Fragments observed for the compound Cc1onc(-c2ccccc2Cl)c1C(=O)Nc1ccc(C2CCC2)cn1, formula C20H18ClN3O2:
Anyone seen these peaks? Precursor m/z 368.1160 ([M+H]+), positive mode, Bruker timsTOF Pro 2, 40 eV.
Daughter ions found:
<pre>
- 121.077: 88
- 147.056: 38
- 149.108: 119
- 150.011: 60
- 171.056: 36
- 175.088: 33
- 178.006: 1000
- 194.037: 48
- 199.087: 52
- 280.065: 86
- 308.095: 82
</pre>
CCS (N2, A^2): 187.5
